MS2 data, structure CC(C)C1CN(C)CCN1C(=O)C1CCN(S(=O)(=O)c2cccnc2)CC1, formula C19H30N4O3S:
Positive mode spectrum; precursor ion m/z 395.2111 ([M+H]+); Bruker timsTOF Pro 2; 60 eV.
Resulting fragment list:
70.0653:29 C4H8N+
78.0341:1000 C5H4N+
82.0655:165 C5H8N+
83.0733:75 C5H9N+
84.0806:31 C5H10N+
87.0921:84 C4H11N2+
98.0845:87 C5H10N2+
100.1124:182 C6H14N+
112.0763:27 C6H10NO+
126.0920:26 C7H12NO+
126.1282:35 C8H16N+
141.1381:32 C8H17N2+
141.9963:200 C5H4NO2S+
143.1548:260 C8H19N2+
144.0123:27 C5H6NO2S+
171.0226:83
225.0704:56
